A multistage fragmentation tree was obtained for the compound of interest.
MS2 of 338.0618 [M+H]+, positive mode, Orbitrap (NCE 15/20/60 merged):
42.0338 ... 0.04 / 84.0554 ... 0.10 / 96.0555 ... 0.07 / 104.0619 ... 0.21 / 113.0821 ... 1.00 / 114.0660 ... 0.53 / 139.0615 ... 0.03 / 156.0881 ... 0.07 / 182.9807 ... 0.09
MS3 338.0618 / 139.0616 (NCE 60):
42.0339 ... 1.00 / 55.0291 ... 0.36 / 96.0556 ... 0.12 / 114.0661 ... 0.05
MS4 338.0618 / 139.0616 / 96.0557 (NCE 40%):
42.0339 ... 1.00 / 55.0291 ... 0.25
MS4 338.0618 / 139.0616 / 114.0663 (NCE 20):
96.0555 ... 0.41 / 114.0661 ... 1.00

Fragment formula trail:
C13H17BrN5O+, minus C8H10BrN gives C5H7N4O+, minus CHNO gives C4H6N3+
Formula	C13H16BrN5O
Smiles	c1cc(Br)ccc1C(C)NC(=O)NCc1n[nH]c(C)n1
